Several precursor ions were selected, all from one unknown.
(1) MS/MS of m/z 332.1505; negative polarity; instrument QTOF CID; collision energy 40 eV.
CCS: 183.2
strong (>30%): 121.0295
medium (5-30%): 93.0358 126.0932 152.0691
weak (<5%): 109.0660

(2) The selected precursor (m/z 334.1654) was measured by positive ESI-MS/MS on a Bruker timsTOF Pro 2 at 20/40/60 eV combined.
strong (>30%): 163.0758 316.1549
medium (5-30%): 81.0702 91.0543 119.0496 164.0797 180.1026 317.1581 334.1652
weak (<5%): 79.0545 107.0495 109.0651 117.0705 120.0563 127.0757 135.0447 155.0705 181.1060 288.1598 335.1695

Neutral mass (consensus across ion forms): 333.1578 from 332.1505 as [M-H]-, 333.1581 from 334.1654 as [M+H]+
Neutral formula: C18H23NO5. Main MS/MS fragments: from the [M-H]- precursor, 126.0932 C7H12NO-, 121.0295 C7H5O2-, 93.0358 C6H5O-. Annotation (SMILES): O=C(O)C1CCCC(C(=O)NCCc2ccc3c(c2)OCCO3)C1. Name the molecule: 3-{[2-(2,3-dihydro-1,4-benzodioxin-6-yl)ethyl]carbamoyl}cyclohexane-1-carboxylic acid.
